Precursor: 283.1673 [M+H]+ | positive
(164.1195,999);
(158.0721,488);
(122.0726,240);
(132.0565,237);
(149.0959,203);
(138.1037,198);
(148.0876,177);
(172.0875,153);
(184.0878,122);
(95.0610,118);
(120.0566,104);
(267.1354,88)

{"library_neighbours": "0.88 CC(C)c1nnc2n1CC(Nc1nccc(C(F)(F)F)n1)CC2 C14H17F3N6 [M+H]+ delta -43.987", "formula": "C15H18N6", "fragments": "172.0875 C10H10N3+; 164.1195 C9H14N3+; 158.0721 C9H8N3+; 149.0959 C8H11N3+; 148.0876 C8H10N3+; 138.1037 C7H12N3+; 132.0565 C7H6N3+; 122.0726 C6H8N3+", "smiles": "CC(C)c1nnc2n1CC(Nc1ncccc1C#N)CC2", "instrument": "Bruker timsTOF Pro 2", "collision_energy": "40 eV", "ccs": "167.7"}
